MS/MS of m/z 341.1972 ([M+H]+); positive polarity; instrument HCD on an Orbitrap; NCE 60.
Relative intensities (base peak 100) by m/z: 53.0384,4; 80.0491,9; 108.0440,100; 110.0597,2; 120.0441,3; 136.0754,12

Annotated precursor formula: C19H25N4O2+. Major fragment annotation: 136.0754 C8H10NO+; 108.0440 C6H6NO+; 80.0491 C5H6N+. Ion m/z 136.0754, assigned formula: C8H10NO+. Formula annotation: C19H24N4O2. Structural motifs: amide; tertiary amine; pyridine; piperazine. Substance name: 1-{4-[(6-ETHOXYPYRIDIN-3-YL)METHYL]PIPERAZIN-1-YL}-2-(PYRIDIN-3-YL)ETHAN-1-ONE. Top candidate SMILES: CCOc1ccc(CN2CCN(C(=O)Cc3cccnc3)CC2)cn1.
